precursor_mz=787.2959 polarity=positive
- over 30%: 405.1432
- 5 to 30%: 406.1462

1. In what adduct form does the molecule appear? [2M+Na]+
2. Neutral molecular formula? C21H22N2O5
3. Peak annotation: 405.1432 C21H22N2NaO5+
4. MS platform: Bruker timsTOF Pro 2
5. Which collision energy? 40 eV
6. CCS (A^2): 261.2
